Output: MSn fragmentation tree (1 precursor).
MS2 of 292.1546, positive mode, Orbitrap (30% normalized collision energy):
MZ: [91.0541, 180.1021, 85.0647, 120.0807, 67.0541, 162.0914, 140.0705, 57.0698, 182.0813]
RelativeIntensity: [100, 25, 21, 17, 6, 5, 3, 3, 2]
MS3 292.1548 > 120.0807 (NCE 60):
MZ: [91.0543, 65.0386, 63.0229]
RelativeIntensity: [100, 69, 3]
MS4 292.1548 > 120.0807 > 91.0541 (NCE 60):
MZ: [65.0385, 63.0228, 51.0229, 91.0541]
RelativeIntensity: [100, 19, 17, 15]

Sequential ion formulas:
C16H22NO4+ -(C8H12O4)-> C8H10N+ -(CH3N)-> C7H7+
Q: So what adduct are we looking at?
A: [M+H]+
Q: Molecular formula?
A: C16H21NO4
Q: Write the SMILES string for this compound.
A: O=C(O)CCN(Cc1ccccc1)C(=O)C1CCOCC1
